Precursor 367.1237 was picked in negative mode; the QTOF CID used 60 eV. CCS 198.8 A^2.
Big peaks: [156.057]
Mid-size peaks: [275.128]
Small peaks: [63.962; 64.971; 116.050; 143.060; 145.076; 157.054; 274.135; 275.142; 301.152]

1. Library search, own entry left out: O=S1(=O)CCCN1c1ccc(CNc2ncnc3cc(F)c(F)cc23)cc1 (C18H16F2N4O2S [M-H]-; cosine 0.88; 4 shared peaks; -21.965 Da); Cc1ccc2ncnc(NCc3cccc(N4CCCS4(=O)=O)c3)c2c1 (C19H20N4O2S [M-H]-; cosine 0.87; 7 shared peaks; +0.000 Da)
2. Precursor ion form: [M-H]-
3. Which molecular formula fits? C19H20N4O2S
4. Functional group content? aniline nitrogen; sulfonamide; benzene ring; pyrimidine
5. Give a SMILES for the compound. C(Nc1ncnc2ccc(C)cc12)c1ccc(N2CCCS2(=O)=O)cc1
6. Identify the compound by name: 2-(4-{[(6-methylquinazolin-4-yl)amino]methyl}phenyl)-1lambda6,2-thiazolidine-1,1-dione
